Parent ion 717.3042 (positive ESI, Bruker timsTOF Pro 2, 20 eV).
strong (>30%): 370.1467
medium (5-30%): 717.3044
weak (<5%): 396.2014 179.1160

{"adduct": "[2M+Na]+", "formula": "C14H20F3N5O2"}
